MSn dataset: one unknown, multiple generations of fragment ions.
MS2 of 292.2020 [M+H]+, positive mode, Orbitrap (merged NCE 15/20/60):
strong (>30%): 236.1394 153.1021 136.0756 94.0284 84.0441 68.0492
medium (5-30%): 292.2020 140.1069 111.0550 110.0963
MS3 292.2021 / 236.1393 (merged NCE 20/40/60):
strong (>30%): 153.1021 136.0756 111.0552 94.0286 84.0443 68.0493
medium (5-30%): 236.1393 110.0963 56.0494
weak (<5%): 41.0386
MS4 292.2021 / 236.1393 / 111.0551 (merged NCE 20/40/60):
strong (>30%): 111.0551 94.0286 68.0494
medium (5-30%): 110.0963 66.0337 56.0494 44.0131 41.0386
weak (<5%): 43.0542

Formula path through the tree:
C16H26N3O2+, minus C4H8 gives C12H18N3O2+, minus C7H11NO gives C5H7N2O+
formula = C16H25N3O2
smiles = CC(C)n1cccc1C(=O)NC1CC(=O)N(C(C)(C)C)C1
name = N-(1-tert-butyl-5-oxopyrrolidin-3-yl)-1-(propan-2-yl)-1H-pyrrole-2-carboxamide
